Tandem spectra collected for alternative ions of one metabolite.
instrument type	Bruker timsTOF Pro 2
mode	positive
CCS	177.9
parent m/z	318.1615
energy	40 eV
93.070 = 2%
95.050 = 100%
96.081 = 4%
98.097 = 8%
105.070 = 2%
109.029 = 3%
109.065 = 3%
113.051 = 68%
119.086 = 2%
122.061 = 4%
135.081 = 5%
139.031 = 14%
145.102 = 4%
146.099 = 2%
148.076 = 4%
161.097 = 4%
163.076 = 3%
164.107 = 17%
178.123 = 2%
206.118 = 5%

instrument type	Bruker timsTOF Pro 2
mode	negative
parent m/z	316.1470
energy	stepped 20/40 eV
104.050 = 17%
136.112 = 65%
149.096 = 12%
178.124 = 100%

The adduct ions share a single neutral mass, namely 317.1542 from 318.1615 as [M+H]+, 317.1543 from 316.1470 as [M-H]-.
{"formula": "C17H20FN3O2", "fragments": "from the [M-H]- precursor, 178.124 C11H16NO-; 149.096 C10H13O-; 136.112 C9H14N-; 104.050 C7H6N-", "smiles": "c1(F)cnccc1NC(=O)N1CCC(C)CC1c1ccc(C)o1"}
